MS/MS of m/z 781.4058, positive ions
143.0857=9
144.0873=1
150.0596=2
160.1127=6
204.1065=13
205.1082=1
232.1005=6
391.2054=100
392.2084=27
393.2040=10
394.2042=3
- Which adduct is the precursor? [2M+H]+
- What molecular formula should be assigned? C21H30N2O3S
- Calc. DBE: 8
- Assigned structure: CCCCS(=O)(=O)N1CCC(C(=O)N2CC3CCC2c2ccccc23)CC1
- Putative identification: (1S,8S)-9-[1-(butane-1-sulfonyl)piperidine-4-carbonyl]-9-azatricyclo[6.2.2.0,2,7]dodeca-2,4,6-triene
- MS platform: Bruker timsTOF Pro 2
- Which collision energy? stepped 20/40/60 eV
- CCS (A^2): 288.2
